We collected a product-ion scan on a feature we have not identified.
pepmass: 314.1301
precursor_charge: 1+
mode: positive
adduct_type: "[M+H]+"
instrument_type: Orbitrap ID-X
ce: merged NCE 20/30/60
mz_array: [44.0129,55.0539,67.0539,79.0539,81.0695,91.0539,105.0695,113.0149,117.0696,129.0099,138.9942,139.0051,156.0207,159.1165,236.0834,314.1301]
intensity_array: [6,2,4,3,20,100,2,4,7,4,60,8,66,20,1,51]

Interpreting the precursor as [M+H]+ gives M = 314.1301 - 1.0073, i.e. 313.1228 Da.
Candidates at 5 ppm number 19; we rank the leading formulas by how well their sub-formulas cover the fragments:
C18H20NO2P -1.1 ppm, 100%
C19H20ClNO -1.7 ppm, 100%
C15H21FNO3P -4.7 ppm, 97%
Coverage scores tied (C19H20ClNO, C18H20NO2P); formula set to C19H20ClNO (-1.7 ppm, RDBE 10).
Peak-by-peak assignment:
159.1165 C12H15+, loss of C7H6ClNO
156.0207 C7H7ClNO+, loss of C12H14
138.9942 C7H4ClO+, loss of C12H17N
117.0696 C9H9+, loss of C10H12ClNO
91.0539 C7H7+, loss of C12H14ClNO
81.0695 C6H9+, loss of C13H12ClNO
44.0129 CH2NO+, loss of C18H19Cl
Substructures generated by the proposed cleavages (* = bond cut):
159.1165 *CC1(c2ccccc2)CCCC1
156.0207 *NC(=O)c1ccc(Cl)cc1
138.9942 *C(=O)c1ccc(Cl)cc1
81.0695 *CC1(*)CCCC1
Our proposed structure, O=C(NCC1(c2ccccc2)CCCC1)c1ccc(Cl)cc1, matches the formula C19H20ClNO.
